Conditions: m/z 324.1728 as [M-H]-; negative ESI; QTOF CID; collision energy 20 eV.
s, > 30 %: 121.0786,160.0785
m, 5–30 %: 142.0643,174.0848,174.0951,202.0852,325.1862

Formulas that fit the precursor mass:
C13H29Cl2N5 (+0.2 ppm), C19H23N3O2 (+3.2 ppm), C16H27N3O2S (-7.1 ppm); 27 CHNOPSFCl formulas within 10 ppm
Neutral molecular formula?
C19H23N3O2
What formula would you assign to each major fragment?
174.0951 C11H12NO-; 160.0785 C10H10NO-; 121.0786 C7H9N2-
Groups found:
alcohol, urea, benzene ring, pyridine
Connectivity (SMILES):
Cc1ccc(NC(=O)NCC2(c3ccccc3)CC(O)C2)c(C)n1
